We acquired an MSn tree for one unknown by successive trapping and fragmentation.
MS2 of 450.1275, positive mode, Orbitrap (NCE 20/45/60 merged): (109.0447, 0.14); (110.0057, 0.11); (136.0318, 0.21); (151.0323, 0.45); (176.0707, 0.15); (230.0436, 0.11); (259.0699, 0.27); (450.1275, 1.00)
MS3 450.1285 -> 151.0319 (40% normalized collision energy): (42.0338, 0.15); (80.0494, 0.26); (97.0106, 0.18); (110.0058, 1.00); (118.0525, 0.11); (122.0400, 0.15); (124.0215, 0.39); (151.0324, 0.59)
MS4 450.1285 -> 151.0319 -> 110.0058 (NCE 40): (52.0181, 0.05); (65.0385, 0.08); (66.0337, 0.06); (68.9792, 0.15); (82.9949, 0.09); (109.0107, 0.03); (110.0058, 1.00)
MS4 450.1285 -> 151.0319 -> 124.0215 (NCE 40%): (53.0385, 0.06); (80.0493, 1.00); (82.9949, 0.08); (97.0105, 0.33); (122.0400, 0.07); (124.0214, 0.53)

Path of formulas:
C24H21FN3O3S+ -(C17H14FNO3)-> C7H7N2S+ -(C2H3N)-> C5H4NS+
C24H21FN3O3S+ -(C17H14FNO3)-> C7H7N2S+ -(CHN)-> C6H6NS+
Question: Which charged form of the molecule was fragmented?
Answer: [M+H]+
Question: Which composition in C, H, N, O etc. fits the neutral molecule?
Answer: C24H20FN3O3S
Question: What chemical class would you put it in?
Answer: Isoquinolones and derivatives
Question: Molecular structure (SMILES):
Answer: C1Cc2c(OCC(=O)N3N=C(c4cccs4)CC3c3ccc(F)cc3)cccc2C(=O)N1
